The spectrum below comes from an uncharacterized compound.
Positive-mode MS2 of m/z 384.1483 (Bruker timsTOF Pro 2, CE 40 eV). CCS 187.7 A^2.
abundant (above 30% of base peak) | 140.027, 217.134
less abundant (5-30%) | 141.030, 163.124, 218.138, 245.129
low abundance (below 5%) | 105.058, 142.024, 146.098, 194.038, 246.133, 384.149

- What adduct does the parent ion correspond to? [M+H]+
- Proposed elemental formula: C21H22ClN3O2
- Name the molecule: 1-(4-chlorophenyl)-4-[4-(pyridin-4-yl)piperidine-1-carbonyl]pyrrolidin-2-one
- What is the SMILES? O=C(C1CC(=O)N(c2ccc(Cl)cc2)C1)N1CCC(c2ccncc2)CC1
